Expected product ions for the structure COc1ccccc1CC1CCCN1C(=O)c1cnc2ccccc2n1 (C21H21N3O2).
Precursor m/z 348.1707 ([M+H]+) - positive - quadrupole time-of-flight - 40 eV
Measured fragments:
#ProductMz,abundance
91.055,37
93.071,7
102.035,4
121.065,50
129.045,100
131.061,20
145.076,16
146.076,3
147.056,3
147.081,6
157.040,15
160.089,4
175.109,7
186.067,9
190.123,12
219.092,5
236.095,2
251.119,10
Collision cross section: 176.8
